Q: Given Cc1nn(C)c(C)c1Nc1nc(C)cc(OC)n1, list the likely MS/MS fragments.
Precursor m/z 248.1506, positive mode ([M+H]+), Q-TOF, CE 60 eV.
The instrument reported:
68.0501 8
80.0500 17
82.0658 9
83.0246 9
83.0611 10
84.0451 10
93.0452 14
95.0610 19
107.0609 10
109.0765 100
123.0557 19
134.0715 14
CCS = 157.2
